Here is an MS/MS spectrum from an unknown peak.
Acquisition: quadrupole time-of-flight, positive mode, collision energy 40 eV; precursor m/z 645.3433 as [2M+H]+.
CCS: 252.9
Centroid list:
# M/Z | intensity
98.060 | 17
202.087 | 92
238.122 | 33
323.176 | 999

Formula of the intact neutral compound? C20H22N2O2. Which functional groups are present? amide; lactam; benzene ring. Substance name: N-(3-ethylphenyl)-4-[(2-oxopyrrolidin-1-yl)methyl]benzamide. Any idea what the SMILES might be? CCc1cccc(NC(=O)c2ccc(CN3CCCC3=O)cc2)c1.
